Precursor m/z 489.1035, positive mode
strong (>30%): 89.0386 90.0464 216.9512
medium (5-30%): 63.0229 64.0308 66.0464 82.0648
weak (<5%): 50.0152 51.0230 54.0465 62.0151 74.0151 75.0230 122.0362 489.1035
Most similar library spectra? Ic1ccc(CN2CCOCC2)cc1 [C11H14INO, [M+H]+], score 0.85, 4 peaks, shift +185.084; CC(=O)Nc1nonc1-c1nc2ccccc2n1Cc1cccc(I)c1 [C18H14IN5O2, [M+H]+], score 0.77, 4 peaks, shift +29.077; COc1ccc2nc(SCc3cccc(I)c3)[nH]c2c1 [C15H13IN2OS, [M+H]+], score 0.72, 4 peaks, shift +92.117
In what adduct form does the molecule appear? [M+H]+
What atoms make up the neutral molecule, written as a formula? C23H25IN2O2
Assigned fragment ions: 216.9512 C7H6I+; 90.0464 C7H6+; 89.0386 C7H5+; 64.0308 C5H4+; 63.0229 C5H3+
Groups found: imide; tertiary amine; benzene ring; piperidine
Structure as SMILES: c1cc(CN2CCC(C3(c4ccccc4)CCC(=O)NC3=O)CC2)ccc1I
Compound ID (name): mAChR-IN-1
Instrument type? Orbitrap ID-X, MSn scans merged into one pseudo-MS2
Energy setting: merged NCE 20/40/45/60
